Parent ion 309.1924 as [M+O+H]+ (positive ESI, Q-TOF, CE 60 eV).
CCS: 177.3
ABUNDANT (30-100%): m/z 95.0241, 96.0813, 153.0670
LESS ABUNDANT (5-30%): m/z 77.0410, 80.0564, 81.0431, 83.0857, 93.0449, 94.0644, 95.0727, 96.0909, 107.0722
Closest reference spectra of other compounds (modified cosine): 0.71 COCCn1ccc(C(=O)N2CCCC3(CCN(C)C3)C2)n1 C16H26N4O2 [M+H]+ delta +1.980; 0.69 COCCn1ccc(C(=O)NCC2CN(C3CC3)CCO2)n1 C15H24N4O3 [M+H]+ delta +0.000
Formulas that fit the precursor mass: C15H24N4O2 (+1.0 ppm), C15H32OS2 (+2.6 ppm), C10H25ClN8 (+3.9 ppm), C14H29ClN2O2 (-5.3 ppm), C8H21FN10O (+6.2 ppm); 10 CHNOPSFCl formulas within 10 ppm
Molecular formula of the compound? C15H24N4O2
State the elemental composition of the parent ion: C15H25N4O3+
Fragment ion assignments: 153.0670 C7H9N2O2+; 96.0813 C6H10N+; 95.0727 C6H9N+; 95.0241 C4H3N2O+; 94.0644 C6H8N+
Which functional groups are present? amide, methoxy, tertiary amine, pyrrolidine, pyrazole
Q: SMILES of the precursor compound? COCCn1ccc(C(=O)N2CCC3(CCN(C)C3)C2)n1
Name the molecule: 2-[1-(2-methoxyethyl)-1H-pyrazole-3-carbonyl]-7-methyl-2,7-diazaspiro[4.4]nonane
